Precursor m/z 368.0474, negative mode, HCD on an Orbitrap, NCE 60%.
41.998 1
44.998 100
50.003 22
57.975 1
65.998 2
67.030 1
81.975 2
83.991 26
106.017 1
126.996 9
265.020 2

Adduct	[M+HCOO]-
Candidate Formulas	C14H14ClN3O2S (-1.0 ppm), C8H13ClF3N3O5 (-1.2 ppm), C8H14F4N3O2PS (+3.6 ppm), C16H15Cl2NO2 (+3.8 ppm), C9H17ClF3N3S2 (-3.9 ppm); 42 CHNOPSFCl formulas within 5 ppm
Formula	C14H14ClN3O2S
Rdbe	9
Name	N4-[2-(4-CHLOROPHENYL)ETHYL]-N2-METHYL-1,3-THIAZOLE-2,4-DICARBOXAMIDE
Smiles	CNC(=O)c1nc(C(=O)NCCc2ccc(Cl)cc2)cs1
